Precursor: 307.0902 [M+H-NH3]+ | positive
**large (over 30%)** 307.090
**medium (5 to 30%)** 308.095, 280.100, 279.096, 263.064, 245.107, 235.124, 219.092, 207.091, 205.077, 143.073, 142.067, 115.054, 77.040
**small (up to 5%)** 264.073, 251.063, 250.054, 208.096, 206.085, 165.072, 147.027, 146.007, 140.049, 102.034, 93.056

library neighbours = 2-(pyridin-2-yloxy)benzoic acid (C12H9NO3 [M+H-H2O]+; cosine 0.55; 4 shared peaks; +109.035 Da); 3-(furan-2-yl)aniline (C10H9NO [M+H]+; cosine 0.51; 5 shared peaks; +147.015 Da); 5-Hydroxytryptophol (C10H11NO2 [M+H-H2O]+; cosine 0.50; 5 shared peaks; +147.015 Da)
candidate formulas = C18H17N3OS (+0.7 ppm), C8H15F2N9OS (+2.0 ppm), C15H15F2N3O3 (+4.1 ppm), C20H18ClNO (+5.5 ppm), C10H13F4N7O (-7.1 ppm); 54 CHNOPSFCl formulas within 10 ppm
formula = C18H17N3OS
fragments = 279.096 C17H15N2S+, 263.064 C16H11N2S+, 207.091 C14H11N2+, 205.077 C14H9N2+, 77.040 C6H5+
smiles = CCC(Sc1nnc(-c2ccccc2)c2ccccc12)C(N)=O
instrument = Bruker timsTOF Pro 2
collision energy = 20/40/60 eV combined
ccs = 168.6
